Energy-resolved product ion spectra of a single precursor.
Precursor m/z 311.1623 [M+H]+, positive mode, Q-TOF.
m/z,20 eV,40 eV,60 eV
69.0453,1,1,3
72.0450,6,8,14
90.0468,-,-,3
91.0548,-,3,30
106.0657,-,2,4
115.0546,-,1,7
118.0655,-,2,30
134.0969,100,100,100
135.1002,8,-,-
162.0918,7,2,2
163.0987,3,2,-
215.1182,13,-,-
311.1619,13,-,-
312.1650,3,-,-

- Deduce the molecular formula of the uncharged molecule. C16H18N6O
- Canonical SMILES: CN(C)C(=O)C(c1ccccc1)n1cc(Cn2ccnc2)nn1
